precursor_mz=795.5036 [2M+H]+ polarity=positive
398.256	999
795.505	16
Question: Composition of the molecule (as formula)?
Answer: C22H31N5O2
Question: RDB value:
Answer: 10
Question: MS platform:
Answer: Bruker timsTOF Pro 2
Question: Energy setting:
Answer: 20 eV
Question: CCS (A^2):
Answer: 294.8
